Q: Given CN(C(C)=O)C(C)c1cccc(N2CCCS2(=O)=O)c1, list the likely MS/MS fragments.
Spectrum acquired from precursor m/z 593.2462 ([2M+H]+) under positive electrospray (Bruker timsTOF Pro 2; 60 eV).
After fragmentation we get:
224.0742:100[C11H14NO2S+] 132.0810:45[C9H10N+] 74.0596:25[C3H8NO+] 158.0972:5[C11H12N+]
Ion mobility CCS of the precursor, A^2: 232.3
